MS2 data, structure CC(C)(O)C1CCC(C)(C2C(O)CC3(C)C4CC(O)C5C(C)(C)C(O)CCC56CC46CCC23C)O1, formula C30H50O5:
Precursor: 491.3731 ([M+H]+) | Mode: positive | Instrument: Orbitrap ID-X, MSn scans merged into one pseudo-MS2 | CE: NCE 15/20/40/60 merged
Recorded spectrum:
peak m/e height annotation
1 43.0180 753 C2H3O+
2 57.0700 144 C4H9+
3 71.0492 518 C4H7O+
4 85.0648 295 C5H9O+
5 97.1012 118 C7H13+
6 107.0855 286 C8H11+
7 125.0961 267 C8H13O+
8 143.1067 999 C8H15O2+
